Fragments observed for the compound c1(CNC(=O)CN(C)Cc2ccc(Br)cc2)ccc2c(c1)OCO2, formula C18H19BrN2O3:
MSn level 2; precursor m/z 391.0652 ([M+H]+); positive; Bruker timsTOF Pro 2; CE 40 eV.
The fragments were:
224.083 [0.053], 212.007 [0.059], 194.073 [0.066], 168.965 [1.000], 166.077 [0.024], 135.044 [0.957], 90.047 [0.028], 77.039 [0.025]
CCS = 187.3
